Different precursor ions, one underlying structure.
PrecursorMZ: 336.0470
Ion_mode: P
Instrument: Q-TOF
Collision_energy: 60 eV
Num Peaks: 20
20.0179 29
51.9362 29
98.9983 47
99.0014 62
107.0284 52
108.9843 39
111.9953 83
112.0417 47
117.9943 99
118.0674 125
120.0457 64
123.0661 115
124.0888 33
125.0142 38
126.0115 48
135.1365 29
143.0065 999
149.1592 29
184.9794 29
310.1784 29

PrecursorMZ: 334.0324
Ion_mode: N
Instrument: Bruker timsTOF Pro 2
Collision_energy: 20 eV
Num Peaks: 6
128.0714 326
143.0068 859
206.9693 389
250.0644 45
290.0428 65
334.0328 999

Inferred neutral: 335.0397 from 336.0470 as [M+H]+; 335.0397 from 334.0324 as [M-H]-
Q: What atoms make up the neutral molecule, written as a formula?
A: C13H15ClFNO4S
Q: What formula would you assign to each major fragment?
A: from the [M-H]- precursor, 290.0428 C12H14ClFNO2S-; 206.9693 C7H5ClFO2S-; 143.0068 C7H5ClF-; 128.0714 C6H10NO2-
Q: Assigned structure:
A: O=C(O)C1CCCCN1S(=O)(=O)Cc1c(F)cccc1Cl
